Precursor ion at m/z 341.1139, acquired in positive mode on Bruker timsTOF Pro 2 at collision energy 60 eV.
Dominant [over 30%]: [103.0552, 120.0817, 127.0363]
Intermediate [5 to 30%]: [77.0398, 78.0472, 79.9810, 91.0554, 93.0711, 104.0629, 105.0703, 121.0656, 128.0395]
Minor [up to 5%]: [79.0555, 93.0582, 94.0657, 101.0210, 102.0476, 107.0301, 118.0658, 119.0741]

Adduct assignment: [M+H]+. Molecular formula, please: C16H18F2N2O2S. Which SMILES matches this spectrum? O=S(N)(=O)c1ccc(C(C)N(C)Cc2cc(F)ccc2F)cc1.
